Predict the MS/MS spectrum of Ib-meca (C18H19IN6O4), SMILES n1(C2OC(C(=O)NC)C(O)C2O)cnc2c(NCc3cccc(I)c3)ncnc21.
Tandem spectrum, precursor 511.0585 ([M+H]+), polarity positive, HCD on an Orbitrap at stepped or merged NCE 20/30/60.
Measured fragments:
511.061 , 3; 352.006 , 20
225.101 , 3; 216.951 , 100
160.060 , 3; 148.062 , 2
90.046 , 4; 85.028 , 15
